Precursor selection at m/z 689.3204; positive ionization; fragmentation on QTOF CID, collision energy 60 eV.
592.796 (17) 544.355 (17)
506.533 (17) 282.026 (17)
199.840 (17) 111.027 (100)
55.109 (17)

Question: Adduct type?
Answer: [2M+H]+
Question: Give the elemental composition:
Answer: C19H24N2O2S
Question: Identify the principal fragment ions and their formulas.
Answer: 111.027 C6H7S+
Question: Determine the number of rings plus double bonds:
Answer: 9
Question: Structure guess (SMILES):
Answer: Cc1sccc1CNc1ccc(C(=O)N(C)C2CCOCC2)cc1
